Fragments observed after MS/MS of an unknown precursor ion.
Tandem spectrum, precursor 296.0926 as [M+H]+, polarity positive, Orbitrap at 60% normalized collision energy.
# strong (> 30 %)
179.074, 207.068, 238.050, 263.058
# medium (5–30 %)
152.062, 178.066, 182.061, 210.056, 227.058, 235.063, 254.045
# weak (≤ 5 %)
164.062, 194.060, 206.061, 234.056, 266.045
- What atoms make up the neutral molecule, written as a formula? C17H13NO4
- SMILES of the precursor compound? c1ccc2c(c1)cc1c3c(c(OC)c(OC)c(O)c32)C(=O)N1
- Name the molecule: Piperolactam D
- Natural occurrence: Piper kadsura, Piper caninum, Piper bantamense, Piper attenuatum, among others
